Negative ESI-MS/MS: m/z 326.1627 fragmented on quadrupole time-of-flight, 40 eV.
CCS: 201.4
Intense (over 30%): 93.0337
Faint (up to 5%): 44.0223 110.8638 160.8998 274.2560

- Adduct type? [M-H]-
- What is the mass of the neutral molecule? 327.1695
- Possible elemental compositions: C17H21N5O2 (+1.4 ppm), C12H24F3N5S (-1.5 ppm), C16H26ClN3O2 (-4.2 ppm), C9H26ClN9S (-6.3 ppm); 30 CHNOPSFCl formulas within 10 ppm
- Elemental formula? C17H21N5O2
- Predicted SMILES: CC1=C(C(=O)NCCOc2ccccc2)C(C)n2ncnc2N1C
